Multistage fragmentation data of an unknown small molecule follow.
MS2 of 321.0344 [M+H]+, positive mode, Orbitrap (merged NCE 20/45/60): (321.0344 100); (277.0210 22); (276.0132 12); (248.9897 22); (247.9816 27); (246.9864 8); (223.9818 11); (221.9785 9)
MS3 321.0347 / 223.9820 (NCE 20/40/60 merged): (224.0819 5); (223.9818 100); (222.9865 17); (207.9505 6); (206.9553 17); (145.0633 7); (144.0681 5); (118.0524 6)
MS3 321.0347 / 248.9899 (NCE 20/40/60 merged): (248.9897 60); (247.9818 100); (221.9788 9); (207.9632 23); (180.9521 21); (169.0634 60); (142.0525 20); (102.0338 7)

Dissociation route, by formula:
C13H14BrN4O+, minus C5H7NO gives C8H7BrN3+
Deduce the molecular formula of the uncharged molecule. C13H13BrN4O. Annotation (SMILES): NC(=O)C1CCCN1c1ncnc2ccc(Br)cc12.
